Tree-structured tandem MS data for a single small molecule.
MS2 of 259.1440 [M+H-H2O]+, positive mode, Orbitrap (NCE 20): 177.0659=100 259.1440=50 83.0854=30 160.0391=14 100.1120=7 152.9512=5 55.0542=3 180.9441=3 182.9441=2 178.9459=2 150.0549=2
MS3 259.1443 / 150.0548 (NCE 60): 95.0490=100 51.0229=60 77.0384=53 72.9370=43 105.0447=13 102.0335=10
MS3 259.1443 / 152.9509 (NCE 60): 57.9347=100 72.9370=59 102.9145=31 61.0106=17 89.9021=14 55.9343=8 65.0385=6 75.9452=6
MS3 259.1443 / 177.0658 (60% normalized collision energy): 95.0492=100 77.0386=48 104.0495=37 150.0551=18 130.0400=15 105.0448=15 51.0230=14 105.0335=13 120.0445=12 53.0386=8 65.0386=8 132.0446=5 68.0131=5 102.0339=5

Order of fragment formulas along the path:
C15H19N2O2+, minus C6H10 gives C9H9N2O2+
Which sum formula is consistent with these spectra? C15H20N2O3. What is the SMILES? CC(C)(O)C(C)(C)NC(=O)Cc1noc2ccccc12.
